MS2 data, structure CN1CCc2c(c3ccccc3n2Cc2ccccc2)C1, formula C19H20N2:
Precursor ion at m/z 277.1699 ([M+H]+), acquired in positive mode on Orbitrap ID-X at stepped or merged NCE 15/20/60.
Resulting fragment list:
(44.049 14), (91.054 94), (234.128 100), (277.170 6).
